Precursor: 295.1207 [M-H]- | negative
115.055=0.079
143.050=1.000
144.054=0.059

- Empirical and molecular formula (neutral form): C16H16N4O2
- Product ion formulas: 143.050 C10H7O-; 115.055 C9H7-
- Which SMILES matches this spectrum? CC(Oc1cccc2ccccc12)C(=O)Nc1ncnn1C
- Instrument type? Bruker timsTOF Pro 2
- Which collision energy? 60 eV
- Collision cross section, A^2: 172.7
